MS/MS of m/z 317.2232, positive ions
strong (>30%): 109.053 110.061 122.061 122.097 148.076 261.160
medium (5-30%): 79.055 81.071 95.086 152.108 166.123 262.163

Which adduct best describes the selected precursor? [M+H]+
Neutral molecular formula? C19H28N2O2
Name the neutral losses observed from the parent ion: C4H8 (butene) to 261.160
Compound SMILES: CC(C)CN(CCCC1(C#N)CCOCC1)c1cccc(O)c1
MS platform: Bruker timsTOF Pro 2
Energy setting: 40 eV
CCS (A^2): 179.7
